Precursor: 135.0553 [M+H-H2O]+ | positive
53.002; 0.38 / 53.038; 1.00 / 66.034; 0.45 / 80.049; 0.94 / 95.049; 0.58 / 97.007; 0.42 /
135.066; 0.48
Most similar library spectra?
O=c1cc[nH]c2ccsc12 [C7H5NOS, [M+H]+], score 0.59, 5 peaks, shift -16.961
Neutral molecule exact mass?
152.0586
Formulas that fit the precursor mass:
C7H8N2O2 (+0.1 ppm)
Proposed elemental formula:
C7H8N2O2
What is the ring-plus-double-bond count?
5
Functional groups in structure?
carboxylic acid, pyrazole
Which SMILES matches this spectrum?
O=C(O)c1cc(C2CC2)[nH]n1
Which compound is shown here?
3-cyclopropyl-1H-pyrazole-5-carboxylic acid
Which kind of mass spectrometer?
Orbitrap ID-X
Which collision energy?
45% (normalized)
